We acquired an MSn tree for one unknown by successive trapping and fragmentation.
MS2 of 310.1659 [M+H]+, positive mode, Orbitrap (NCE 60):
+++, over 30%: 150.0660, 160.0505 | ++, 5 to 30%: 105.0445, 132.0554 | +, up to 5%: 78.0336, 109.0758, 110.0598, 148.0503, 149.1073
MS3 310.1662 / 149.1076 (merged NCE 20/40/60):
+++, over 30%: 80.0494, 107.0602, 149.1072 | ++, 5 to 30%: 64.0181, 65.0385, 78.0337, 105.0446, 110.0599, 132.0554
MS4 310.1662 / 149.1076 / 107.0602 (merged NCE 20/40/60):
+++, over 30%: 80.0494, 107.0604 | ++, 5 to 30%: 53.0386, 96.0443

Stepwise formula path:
C17H20N5O+, minus C8H7N3O gives C9H13N2+, minus C3H6 gives C6H7N2+
FORMULA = C17H19N5O
SMILES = Cc1[nH]nc2ncc(C(=O)N(Cc3ccccn3)C(C)C)cc12
